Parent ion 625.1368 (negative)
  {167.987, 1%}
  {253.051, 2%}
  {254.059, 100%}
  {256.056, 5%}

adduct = [2M-H]-
neutral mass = 313.0717
formula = C14H16ClNO5
smiles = C(=O)(O)COc1ccc(NC(=O)CC2CCOC2)cc1Cl
instrument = Bruker timsTOF Pro 2
collision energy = 60 eV
ccs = 238.3
